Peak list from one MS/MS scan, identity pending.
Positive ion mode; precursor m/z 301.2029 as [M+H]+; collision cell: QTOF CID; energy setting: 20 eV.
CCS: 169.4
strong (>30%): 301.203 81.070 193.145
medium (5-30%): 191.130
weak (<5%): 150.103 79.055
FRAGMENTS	193.145 C10H17N4+; 191.130 C10H15N4+; 81.070 C6H9+
FORMULA	C17H24N4O
SMILES	Cc1cc(C)nc(N2CCN(C(=O)C3(C)C=CCC3)CC2)n1
NAME	4,6-dimethyl-2-[4-(1-methylcyclopent-2-ene-1-carbonyl)piperazin-1-yl]pyrimidine
